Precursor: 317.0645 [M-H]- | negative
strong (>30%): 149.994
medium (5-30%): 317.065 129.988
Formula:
C10H12F2N6O2S
Precursor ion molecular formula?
C10H11F2N6O2S-
Exercise: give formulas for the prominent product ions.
149.994 C3H2F2N3S-, 129.988 C3HFN3S-
Identify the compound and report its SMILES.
n1oc(C(C)(C)NC(=O)Nc2nnc(C(F)F)s2)nc1C
MS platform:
Bruker timsTOF Pro 2
Collision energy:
stepped 20/40/60 eV
Collision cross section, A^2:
171.7
